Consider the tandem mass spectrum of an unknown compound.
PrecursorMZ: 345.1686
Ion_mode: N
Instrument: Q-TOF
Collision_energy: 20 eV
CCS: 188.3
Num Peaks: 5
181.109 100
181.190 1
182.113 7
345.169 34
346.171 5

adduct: [M-H]-
neutral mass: 346.1753
precursor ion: C16H21N6O3-
fragments: 181.109 C8H13N4O-
formula: C16H22N6O3
rdbe: 9
groups: amide; morpholine
smiles: CCc1n[nH]c(C2CN(C(=O)CCc3nc(C4CC4)no3)CCO2)n1
